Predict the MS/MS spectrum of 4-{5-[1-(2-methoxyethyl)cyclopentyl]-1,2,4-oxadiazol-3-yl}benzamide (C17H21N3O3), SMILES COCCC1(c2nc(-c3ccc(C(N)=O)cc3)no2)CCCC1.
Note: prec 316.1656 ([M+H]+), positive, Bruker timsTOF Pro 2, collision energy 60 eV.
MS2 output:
strong (>30%): 95.0860 [C7H11+] 103.0182 [C7H3O+]
medium (5-30%): 75.0235 [C6H3+] 77.0391 [C6H5+] 91.0547 [C7H7+] 92.0501 [C6H6N+] 93.0702 [C7H9+] 174.0666 [C9H8N3O+]
